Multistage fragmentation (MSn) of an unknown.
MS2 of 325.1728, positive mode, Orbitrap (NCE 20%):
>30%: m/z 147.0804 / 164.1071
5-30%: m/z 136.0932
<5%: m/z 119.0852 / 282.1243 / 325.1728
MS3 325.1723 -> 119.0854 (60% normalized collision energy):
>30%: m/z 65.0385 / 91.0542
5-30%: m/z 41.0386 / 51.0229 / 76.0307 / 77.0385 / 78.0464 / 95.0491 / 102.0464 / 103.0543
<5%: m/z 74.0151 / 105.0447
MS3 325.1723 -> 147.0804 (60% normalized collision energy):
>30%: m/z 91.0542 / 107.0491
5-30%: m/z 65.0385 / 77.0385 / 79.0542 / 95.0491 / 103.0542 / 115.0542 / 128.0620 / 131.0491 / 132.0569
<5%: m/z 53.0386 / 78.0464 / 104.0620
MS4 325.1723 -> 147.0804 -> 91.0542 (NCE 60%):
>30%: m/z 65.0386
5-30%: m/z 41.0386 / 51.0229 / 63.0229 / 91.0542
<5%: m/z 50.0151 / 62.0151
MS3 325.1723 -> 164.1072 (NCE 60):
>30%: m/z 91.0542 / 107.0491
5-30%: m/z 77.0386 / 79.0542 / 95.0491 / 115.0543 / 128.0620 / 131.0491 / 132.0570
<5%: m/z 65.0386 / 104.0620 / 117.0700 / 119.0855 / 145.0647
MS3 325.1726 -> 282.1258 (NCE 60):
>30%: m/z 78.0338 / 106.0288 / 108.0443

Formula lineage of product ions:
C17H23F2N2O2+ -(C8H12F2N2O2)-> C9H11+
C17H23F2N2O2+ -(C7H12F2N2O)-> C10H11O+ -(C3H4O)-> C7H7+
C17H23F2N2O2+ -(C7H9F2NO)-> C10H14NO+
Adduct: [M+H]+
Formula: C17H22F2N2O2
Smiles: O=C(NCC1CCOc2ccccc21)NC1CCC(F)(F)CC1
